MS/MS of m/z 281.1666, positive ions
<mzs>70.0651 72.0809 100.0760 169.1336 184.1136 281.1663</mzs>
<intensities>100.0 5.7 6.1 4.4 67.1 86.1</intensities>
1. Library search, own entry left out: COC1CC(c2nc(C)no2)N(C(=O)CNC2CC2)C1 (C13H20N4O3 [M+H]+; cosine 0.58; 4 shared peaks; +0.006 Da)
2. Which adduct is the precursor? [M+H]+
3. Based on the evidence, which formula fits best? C15H21FN2O2
4. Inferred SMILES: CCC(CNC(=O)C1CCCN1)Oc1ccccc1F
5. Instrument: Bruker timsTOF Pro 2
6. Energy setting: 20 eV
7. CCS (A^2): 168.3
